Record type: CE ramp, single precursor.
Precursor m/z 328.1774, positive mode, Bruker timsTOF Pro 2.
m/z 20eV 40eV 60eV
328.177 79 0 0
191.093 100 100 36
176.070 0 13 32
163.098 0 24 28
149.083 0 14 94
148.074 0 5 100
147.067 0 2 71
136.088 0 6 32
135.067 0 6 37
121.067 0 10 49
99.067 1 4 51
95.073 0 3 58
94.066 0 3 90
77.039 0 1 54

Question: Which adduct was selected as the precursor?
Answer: [M+H]+
Question: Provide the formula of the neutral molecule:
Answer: C17H21N5O2
Question: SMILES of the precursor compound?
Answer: CC1=C(C(=O)NCCOc2ccccc2)C(C)n2ncnc2N1C
